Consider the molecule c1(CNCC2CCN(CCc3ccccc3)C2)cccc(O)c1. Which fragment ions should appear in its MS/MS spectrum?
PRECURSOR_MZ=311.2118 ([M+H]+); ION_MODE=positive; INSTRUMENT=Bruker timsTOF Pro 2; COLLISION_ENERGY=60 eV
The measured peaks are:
|m/z|RA [%]|label|
|---:|---:|---:|
|77.0392|47|C6H5+|
|79.0550|30|C6H7+|
|84.0810|5|C5H10N+|
|103.0550|25|C8H7+|
|105.0706|92|C8H9+|
|107.0499|100|C7H7O+|
